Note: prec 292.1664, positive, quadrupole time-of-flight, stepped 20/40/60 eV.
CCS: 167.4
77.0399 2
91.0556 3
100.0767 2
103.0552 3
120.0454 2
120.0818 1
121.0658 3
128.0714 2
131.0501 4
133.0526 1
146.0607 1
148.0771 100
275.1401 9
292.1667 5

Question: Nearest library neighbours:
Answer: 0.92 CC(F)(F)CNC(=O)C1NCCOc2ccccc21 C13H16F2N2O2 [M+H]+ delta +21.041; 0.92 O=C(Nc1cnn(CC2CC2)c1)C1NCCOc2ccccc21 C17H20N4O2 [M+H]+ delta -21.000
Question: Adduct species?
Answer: [M+H]+
Question: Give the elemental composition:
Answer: C15H21N3O3
Question: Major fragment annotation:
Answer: 275.1401 C15H19N2O3+, 148.0771 C9H10NO+, 131.0501 C9H7O+, 91.0556 C7H7+
Question: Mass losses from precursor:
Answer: H3N (ammonia) to 275.1401
Question: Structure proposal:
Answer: c1cccc2c1OCCNC2C(=O)NCC(C)(C)C(N)=O
